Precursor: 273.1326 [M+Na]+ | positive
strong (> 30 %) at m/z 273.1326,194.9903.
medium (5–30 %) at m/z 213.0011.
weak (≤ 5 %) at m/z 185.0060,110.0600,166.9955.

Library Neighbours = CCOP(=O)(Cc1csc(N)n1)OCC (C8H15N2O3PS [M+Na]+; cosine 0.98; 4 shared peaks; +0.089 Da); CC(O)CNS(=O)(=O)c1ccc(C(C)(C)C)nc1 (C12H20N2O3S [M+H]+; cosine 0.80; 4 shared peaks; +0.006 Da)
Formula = C12H18N4O2
Precursor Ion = C12H18N4NaO2+
Smiles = c1(C)nnc(N2CCCC(N3CCCC3=O)C2)o1
Instrument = Orbitrap ID-X
Collision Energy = 20% (normalized)
